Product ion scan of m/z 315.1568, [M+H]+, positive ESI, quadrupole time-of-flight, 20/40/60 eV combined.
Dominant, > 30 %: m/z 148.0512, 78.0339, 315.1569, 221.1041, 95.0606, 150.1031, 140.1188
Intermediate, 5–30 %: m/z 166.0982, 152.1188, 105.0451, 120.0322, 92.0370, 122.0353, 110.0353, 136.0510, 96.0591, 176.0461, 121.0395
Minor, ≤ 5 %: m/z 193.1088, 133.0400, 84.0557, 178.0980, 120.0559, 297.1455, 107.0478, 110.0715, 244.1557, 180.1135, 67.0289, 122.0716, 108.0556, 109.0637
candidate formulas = C15H18N6O2 (+1.3 ppm), C12H19FN6O3 (-2.4 ppm), C9H20F2N6O4 (-6.0 ppm), C17H27ClOS (+7.7 ppm), C12H28ClN2O3P (-9.8 ppm); 38 CHNOPSFCl formulas within 10 ppm
formula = C15H18N6O2
precursor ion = C15H19N6O2+
smiles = CCCCc1cc(NC(=O)Cn2nc3ccccn3c2=O)[nH]n1
